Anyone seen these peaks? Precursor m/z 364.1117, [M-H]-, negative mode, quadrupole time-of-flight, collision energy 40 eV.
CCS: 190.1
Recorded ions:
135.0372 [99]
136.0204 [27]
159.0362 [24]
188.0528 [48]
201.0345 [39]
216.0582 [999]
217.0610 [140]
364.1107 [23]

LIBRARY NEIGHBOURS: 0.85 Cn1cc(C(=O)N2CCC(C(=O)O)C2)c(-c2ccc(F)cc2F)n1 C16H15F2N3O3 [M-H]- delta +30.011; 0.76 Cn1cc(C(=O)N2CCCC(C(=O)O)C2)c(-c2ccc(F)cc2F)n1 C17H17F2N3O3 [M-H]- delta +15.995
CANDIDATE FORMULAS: C17H17F2N3O4 (+0.7 ppm), C10H25FN3O6PS (+1.1 ppm), C13H24F4NO2PS (-3.2 ppm), C12H20FN5O5S (+5.6 ppm); 105 CHNOPSFCl formulas within 10 ppm
FORMULA: C17H17F2N3O4
SMILES: Cn1cc(C(=O)N2CCC(O)(C(=O)O)CC2)c(-c2ccc(F)cc2F)n1
